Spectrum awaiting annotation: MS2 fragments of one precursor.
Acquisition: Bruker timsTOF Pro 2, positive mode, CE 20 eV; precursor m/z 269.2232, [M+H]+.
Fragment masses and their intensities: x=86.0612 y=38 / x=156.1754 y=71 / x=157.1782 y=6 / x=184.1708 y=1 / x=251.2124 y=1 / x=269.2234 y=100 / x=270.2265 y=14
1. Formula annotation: C15H28N2O2
2. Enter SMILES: C1(CCC(C)C)CCN(C(=O)C2CC(O)CN2)CC1
